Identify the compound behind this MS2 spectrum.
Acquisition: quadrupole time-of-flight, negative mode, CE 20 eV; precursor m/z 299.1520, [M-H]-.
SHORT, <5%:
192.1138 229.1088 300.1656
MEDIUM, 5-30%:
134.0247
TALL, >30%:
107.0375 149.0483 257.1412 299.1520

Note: [M-H]- assumed; M = 299.1520 + 1.0073 = 300.1593 Da.
formula_candidates=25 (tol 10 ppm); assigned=C16H20N4O2; error=+2.2 ppm; rdbe=9
Subformula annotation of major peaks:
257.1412 C14H17N4O-, loss of ketene (C2H2O)
134.0247 C7H4NO2-, loss of C9H15N3
With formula C16H20N4O2, the structure that explains the spectrum is CC(=O)Nc1ccccc1OCc1nnc(C2CCC2)n1C.
